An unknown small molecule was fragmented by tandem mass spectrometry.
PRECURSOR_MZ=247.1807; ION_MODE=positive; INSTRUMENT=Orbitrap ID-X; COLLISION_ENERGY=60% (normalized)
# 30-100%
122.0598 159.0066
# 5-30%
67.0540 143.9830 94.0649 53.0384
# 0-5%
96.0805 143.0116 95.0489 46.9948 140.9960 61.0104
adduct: [M+H-H2O]+
formula: C15H24N2O2
smiles: Cc1ccc(C(=O)NCC2(O)CCCCCC2)n1C
